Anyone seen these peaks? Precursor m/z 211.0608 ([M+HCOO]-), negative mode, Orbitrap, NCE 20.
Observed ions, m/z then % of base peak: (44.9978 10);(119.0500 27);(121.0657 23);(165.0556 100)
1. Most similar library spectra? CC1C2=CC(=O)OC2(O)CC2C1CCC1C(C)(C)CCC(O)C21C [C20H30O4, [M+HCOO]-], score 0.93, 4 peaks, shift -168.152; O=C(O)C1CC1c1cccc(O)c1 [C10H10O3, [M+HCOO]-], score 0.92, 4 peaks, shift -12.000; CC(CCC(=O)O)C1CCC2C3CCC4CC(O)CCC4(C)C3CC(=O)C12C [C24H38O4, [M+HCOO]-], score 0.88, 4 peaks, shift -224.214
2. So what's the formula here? C9H10O3
3. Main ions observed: 165.0556 C9H9O3-, 121.0657 C8H9O-, 119.0500 C8H7O-, 44.9978 CHO2-
4. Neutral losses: CH2O2 (formic acid from the adduct) to 165.0556
5. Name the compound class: Phenylpropanoic acids
6. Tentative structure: O=C(O)CCc1cccc(O)c1
